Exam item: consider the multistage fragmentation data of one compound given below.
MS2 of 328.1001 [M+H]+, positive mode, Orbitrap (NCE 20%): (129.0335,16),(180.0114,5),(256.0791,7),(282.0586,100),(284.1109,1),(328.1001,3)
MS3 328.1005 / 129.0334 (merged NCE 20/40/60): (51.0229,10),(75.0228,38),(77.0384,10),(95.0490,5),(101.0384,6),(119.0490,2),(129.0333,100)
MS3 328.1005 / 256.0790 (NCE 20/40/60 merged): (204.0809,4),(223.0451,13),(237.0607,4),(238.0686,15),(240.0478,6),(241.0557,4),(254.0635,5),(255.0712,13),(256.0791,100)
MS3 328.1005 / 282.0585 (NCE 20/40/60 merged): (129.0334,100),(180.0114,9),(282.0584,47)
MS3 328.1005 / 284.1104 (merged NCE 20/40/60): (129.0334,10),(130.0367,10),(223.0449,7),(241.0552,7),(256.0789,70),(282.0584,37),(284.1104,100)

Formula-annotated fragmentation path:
C18H18NO3S+, minus C9H13NO2S gives C9H5O+
C18H18NO3S+, minus C3H4O2 gives C15H14NOS+
C18H18NO3S+, minus C2H6O gives C16H12NO2S+
C18H18NO3S+, minus CO2 gives C17H18NOS+
- Molecular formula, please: C18H17NO3S
- Molecular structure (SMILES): CCOC(=O)c1c(NC(=O)C#Cc2ccccc2)sc(C)c1C
